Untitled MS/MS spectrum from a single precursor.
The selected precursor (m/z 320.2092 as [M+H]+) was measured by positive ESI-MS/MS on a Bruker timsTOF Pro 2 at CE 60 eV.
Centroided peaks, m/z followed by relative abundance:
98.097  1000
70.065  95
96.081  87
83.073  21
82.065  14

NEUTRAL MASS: 319.2008
FORMULA: C16H25N5O2
RDBE: 7
GROUPS: amide; methoxy; tertiary amine; piperidine; piperazine; pyrimidine
SMILES: C1(N2CCN(C(=O)c3ncc(OC)cn3)CC2)CCCN(C)C1
